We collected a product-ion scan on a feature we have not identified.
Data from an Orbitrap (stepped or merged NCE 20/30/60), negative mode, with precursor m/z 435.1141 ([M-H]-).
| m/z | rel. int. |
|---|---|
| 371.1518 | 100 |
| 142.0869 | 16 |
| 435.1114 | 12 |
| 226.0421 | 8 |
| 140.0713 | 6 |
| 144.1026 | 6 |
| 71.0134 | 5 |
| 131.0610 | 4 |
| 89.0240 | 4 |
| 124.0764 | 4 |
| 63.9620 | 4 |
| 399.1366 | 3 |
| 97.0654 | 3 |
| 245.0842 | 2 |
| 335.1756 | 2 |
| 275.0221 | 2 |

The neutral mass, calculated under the [M-H]- assumption, is 435.1141 + 1.0073 = 436.1214 Da.
Filtering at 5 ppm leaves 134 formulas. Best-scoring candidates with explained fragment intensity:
C19H21FN4O5S -0.7 ppm, 97%
C11H23ClF2N8O4S -1.3 ppm, 96%
C21H25ClN2O4S -2.2 ppm, 100%
Assigning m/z 399.1366 as C21H23N2O4S- works for C21H25ClN2O4S; the same peak has no subformula in C19H21FN4O5S.
C21H25ClN2O4S is favoured by the fragmentation data (-2.2 ppm; RDBE 10).
Fragments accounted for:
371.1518 C21H24ClN2O2-, loss of sulfur dioxide (O2S)
226.0421 C14H9ClN-, loss of C7H15NO4S
144.1026 C7H14NO2-, loss of C14H10ClNO2S
142.0869 C7H12NO2-, loss of C14H12ClNO2S
131.0610 C8H7N2-, loss of C13H17ClO4S
124.0764 C7H10NO-, loss of C14H14ClNO3S
71.0134 C3H3O2-, loss of C18H21ClN2O2S
Portions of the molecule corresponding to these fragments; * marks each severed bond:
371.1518 *c1cc(Cl)ccc1C(NCCCCCCC(=O)O)c1ccccc1N(*)C
144.1026 *NCCCCCCC(=O)O
142.0869 *NCCCCCCC(=O)O
124.0764 *NCCCCCCC(*)=O
Classification: Lipids and lipid-like molecules > Fatty Acyls > Fatty acids and conjugates
Conclusion: Tianeptine, C21H25ClN2O4S, CN1c2ccccc2C(NCCCCCCC(=O)O)c2ccc(Cl)cc2S1(=O)=O.
